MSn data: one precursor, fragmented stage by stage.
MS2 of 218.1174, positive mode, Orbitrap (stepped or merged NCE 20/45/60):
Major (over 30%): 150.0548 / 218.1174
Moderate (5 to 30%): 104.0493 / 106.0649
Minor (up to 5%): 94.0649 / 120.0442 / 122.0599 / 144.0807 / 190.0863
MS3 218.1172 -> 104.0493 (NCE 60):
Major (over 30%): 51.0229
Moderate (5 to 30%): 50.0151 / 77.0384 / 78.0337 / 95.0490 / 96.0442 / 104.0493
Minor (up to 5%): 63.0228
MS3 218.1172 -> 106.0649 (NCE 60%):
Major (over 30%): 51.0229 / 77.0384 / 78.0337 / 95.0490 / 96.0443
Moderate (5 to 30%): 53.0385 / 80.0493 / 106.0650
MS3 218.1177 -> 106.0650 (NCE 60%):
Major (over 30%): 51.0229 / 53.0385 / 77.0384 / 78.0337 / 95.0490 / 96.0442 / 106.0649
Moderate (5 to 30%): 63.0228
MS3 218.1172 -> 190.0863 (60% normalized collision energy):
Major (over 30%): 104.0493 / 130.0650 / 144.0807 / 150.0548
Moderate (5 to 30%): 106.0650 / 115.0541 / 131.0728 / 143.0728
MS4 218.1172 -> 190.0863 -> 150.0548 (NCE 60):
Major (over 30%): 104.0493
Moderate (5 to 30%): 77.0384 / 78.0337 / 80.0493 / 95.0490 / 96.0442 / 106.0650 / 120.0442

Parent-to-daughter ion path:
C13H16NO2+ -(C6H10O2)-> C7H6N+
C13H16NO2+ -(C6H8O2)-> C7H8N+
C13H16NO2+ -(C6H8O2)-> C7H8N+
C13H16NO2+ -(C2H4)-> C11H12NO2+ -(C3H4)-> C8H8NO2+
{"adduct": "[M+H]+", "formula": "C13H15NO2", "smiles": "O=C(O)C1(c2cccnc2)CC2(CCC2)C1"}
